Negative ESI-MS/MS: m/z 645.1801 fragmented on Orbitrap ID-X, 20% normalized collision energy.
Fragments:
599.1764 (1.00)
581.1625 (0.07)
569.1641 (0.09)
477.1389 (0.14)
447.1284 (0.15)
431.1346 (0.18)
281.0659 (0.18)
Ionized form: [M+HCOO]-. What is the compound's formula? C30H32O13. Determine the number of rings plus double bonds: 15. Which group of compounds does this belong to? Lipids and lipid-like molecules > Prenol lipids. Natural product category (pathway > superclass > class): Terpenoids / Monoterpenoids. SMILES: CC12CC3(O)OC(O1)C1(COC(=O)c4ccccc4)C3CC21OC1OC(COC(=O)c2ccc(O)cc2)C(O)C(O)C1O. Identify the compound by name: mudanpioside C. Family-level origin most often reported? Paeoniaceae.
